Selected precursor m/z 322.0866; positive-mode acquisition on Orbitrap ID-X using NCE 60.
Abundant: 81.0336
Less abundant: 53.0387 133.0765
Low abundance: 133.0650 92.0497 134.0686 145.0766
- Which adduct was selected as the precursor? [M+H]+
- What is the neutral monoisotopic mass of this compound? 321.0783
- Calculated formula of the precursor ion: C14H16N3O4S+
- Which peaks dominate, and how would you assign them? 133.0765 C8H9N2+; 81.0336 C5H5O+; 53.0387 C4H5+
- Which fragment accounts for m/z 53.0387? C4H5+
- What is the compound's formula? C14H15N3O4S
- Rings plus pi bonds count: 9
- Translate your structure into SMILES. CN1c2ccccc2N(CC(=O)NCc2ccco2)S1(=O)=O
